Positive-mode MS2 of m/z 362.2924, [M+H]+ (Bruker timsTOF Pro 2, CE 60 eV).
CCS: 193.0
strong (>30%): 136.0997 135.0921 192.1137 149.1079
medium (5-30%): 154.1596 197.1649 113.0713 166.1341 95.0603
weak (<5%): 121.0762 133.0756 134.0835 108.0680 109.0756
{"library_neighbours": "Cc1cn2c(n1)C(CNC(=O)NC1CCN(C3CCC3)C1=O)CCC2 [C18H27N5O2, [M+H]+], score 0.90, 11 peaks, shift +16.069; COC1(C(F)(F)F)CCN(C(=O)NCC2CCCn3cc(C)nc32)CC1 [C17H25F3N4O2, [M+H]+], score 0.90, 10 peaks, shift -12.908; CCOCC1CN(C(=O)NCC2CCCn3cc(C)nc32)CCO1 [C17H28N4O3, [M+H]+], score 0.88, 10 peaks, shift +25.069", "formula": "C20H35N5O", "precursor_ion": "C20H36N5O+", "smiles": "C(NC(=O)NC(C)CN1CC(C)CC(C)C1)C1CCCn2cc(C)nc21"}
